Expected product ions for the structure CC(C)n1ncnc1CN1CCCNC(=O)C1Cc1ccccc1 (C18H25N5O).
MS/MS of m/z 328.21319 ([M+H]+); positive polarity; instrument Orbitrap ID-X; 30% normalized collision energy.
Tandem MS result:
strong (>30%): 167.12880 [C8H15N4+] 189.13835 [C12H17N2+]
medium (5-30%): 146.09602 [C10H12N+] 134.09604 [C9H12N+] 125.08178 [C5H9N4+]
weak (<5%): 132.08041 [C9H10N+] 300.21829 [C17H26N5+] 257.17596 [C15H21N4+] 217.13344 [C13H17N2O+] 105.06963 [C8H9+] 160.11175 [C11H14N+] 58.06488 [C3H8N+]
